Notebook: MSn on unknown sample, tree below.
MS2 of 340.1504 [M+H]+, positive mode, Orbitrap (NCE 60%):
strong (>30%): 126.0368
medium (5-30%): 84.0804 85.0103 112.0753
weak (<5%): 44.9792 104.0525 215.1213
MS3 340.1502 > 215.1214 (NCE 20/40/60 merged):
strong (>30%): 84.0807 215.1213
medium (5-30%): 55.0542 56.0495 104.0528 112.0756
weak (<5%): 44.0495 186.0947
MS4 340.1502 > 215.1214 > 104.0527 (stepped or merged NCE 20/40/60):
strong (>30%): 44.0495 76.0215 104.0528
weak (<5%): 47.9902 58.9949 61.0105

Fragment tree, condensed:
C16H26N3OS2+ -(C6H7NS)-> C10H19N2OS+ -(C6H9NO)-> C4H10NS+
Proposed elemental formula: C16H25N3OS2
Elucidated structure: Cc1nc(C)c(CN2CCCC(C(=O)N3CCSCC3)C2)s1
